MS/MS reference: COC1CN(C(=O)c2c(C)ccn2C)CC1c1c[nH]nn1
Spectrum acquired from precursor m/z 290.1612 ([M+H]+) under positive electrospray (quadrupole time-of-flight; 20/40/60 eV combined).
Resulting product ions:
122.0607|1000[C7H8NO+] 94.0658|72[C6H8N+] 195.0884|69[C8H11N4O2+] 93.0577|26[C6H7N+] 77.0392|21[C6H5+]
